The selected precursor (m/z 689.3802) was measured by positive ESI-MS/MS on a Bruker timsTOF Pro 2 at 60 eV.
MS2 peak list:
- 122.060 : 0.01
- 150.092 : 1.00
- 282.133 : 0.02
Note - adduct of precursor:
[2M+H]+
Composition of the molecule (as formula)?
C18H24N4O3
What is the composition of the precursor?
C36H49N8O6+
Which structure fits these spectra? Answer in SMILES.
CCn1c(C)cc(C(=O)N2CC3COCC3(c3nnc(C)o3)C2)c1C
